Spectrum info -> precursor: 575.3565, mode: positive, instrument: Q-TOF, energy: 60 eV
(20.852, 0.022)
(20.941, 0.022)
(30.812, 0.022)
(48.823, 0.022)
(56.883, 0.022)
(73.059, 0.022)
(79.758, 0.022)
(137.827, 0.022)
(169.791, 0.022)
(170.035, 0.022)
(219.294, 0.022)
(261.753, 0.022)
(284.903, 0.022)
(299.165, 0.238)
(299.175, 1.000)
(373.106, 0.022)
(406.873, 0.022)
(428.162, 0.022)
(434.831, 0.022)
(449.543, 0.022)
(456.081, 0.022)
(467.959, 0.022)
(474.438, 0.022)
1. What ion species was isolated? [2M+Na]+
2. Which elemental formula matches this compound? C16H24N2O2
3. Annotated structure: CC(C)OC1CC(NC(=O)c2ccccc2N(C)C)C1
